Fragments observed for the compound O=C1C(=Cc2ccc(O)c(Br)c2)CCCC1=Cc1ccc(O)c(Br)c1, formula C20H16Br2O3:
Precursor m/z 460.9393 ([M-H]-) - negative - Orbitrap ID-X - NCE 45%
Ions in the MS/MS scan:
78.918:100.0 [Br-]
145.029:4.3 [C9H5O2-]
222.939:3.5 [C9H4BrO2-]
381.012:6.6 [C20H14BrO3-]
460.938:8.7 [C20H15Br2O3-]
